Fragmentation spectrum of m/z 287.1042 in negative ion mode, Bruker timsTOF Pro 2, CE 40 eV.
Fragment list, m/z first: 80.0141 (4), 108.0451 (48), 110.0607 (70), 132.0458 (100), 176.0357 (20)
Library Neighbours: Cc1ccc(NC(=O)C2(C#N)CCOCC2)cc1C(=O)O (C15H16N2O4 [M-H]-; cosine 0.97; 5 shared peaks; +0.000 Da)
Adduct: [M-H]-
Candidate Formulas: C15H16N2O4 (+1.6 ppm), C14H21ClO4 (-4.7 ppm), C13H13FN6O (-7.0 ppm); 38 CHNOPSFCl formulas within 10 ppm
Formula: C15H16N2O4
Name: 3-(4-cyanooxane-4-amido)-4-methylbenzoic acid
Smiles: Cc1ccc(C(=O)O)cc1NC(=O)C1(C#N)CCOCC1
